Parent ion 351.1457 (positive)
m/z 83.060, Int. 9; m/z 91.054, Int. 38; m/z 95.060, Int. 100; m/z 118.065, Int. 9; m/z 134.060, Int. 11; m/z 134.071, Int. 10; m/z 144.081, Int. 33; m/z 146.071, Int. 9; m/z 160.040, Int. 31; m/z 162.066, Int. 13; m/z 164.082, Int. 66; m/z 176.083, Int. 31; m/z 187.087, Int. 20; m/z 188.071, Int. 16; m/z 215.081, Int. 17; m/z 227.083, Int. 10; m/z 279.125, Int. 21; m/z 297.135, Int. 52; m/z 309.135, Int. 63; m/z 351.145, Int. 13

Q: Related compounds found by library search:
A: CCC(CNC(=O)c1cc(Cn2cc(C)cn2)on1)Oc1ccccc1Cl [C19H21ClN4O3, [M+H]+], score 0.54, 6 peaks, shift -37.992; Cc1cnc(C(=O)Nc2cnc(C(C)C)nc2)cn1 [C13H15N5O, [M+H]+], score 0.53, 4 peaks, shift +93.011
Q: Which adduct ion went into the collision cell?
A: [M+H-NH3]+
Q: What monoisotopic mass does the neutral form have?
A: 367.1644
Q: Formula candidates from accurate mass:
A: C11H23ClFN9O2 (+0.7 ppm), C19H21N5O3 (+1.5 ppm), C11H25N7O5S (+3.2 ppm), C13H25F4NO6 (+8.6 ppm), C19H26FNO3S (+8.8 ppm); 57 CHNOPSFCl formulas within 10 ppm
Q: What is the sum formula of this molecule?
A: C19H21N5O3
Q: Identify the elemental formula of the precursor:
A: C19H19N4O3+
Q: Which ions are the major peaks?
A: 309.135 C17H17N4O2+; 297.135 C16H17N4O2+; 164.082 C8H10N3O+; 95.060 C5H7N2+; 91.054 C7H7+
Q: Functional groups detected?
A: amide, benzene ring, pyrazole
Q: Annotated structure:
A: O=C(N)CCN(C(=O)c1cc(Cn2cc(C)cn2)on1)c1cccc(C)c1
Q: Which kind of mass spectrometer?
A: Bruker timsTOF Pro 2
Q: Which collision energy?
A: 20/40/60 eV combined
Q: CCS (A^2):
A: 185.6
